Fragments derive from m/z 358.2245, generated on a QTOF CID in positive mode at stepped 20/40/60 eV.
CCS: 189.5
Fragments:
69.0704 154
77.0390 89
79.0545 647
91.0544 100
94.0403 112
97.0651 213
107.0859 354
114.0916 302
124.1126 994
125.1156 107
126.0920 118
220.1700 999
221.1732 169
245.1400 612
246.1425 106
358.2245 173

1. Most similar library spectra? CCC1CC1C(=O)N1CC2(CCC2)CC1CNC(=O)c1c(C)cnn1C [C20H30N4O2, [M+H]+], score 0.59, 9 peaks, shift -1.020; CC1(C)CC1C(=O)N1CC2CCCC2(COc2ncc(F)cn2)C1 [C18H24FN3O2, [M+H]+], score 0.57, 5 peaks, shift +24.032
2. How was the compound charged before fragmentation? [M+H]+
3. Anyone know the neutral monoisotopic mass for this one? 357.2165
4. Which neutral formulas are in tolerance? C19H27N5O2 (+2.1 ppm), C18H32ClN3O2 (-3.0 ppm), C15H33ClFN3O3 (-6.2 ppm), C19H32FNO2S (+9.6 ppm); 29 CHNOPSFCl formulas within 10 ppm
5. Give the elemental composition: C19H27N5O2
6. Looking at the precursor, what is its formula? C19H28N5O2+
7. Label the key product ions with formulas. 245.1400 C13H17N4O+; 220.1700 C14H22NO+; 124.1126 C8H14N+; 107.0859 C8H11+; 79.0545 C6H7+
8. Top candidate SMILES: CC1CC(C(=O)N2CCC(NC(=O)c3nccnc3N)C23CCCC3)C1
